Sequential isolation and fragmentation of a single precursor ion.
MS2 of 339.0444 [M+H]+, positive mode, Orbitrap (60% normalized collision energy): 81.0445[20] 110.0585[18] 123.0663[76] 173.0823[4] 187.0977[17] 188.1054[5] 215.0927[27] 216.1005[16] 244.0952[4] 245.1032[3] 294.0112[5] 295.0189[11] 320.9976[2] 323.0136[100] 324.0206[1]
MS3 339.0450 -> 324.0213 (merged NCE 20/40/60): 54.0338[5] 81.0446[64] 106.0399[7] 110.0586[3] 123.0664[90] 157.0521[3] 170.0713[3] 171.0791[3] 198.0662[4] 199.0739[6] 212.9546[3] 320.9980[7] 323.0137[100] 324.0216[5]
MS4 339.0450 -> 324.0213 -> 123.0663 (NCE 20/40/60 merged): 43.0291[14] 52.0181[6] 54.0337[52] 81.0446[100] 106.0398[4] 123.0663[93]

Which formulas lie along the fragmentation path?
C13H16BrN4O2+ -(CH3)-> C12H13BrN4O2+ -(C7H6BrO2)-> C5H7N4+
formula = C13H15BrN4O2
smiles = COc1cc(Cc2cnc(N)nc2N)cc(Br)c1OC
